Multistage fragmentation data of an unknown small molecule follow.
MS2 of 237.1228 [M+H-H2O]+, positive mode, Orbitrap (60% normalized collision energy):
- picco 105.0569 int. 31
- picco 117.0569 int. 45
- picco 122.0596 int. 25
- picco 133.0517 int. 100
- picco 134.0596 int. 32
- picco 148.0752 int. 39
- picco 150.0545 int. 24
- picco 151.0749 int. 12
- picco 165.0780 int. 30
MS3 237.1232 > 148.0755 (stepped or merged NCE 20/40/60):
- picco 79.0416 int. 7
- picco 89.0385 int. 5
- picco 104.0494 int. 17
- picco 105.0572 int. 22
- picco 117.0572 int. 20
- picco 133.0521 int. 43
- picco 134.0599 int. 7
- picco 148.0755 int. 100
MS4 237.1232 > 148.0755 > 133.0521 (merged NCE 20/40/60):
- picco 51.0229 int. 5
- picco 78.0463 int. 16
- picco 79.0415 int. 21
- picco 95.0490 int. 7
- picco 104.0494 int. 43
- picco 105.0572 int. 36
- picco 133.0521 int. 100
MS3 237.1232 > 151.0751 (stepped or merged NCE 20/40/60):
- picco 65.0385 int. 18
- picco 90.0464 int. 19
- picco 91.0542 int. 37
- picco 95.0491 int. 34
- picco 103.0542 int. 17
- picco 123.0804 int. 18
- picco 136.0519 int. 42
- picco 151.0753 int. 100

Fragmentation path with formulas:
C12H17N2O3+ -(C3H7NO2)-> C9H10NO+ -(CH3)-> C8H7NO+
C12H17N2O3+ -(C3H6N2O)-> C9H11O2+
- What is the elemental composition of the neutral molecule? C12H18N2O4
- Report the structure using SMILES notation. COc1ccc(OC)c(C(O)CNC(=O)CN)c1
- Compound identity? midodrine
